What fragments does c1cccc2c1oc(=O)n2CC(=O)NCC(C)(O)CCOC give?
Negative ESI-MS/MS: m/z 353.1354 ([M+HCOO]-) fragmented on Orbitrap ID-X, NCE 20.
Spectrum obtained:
44.9977 10
148.0396 31 C8H6NO2-
158.0814 4 C7H12NO3-
307.1288 100 C15H19N2O5-
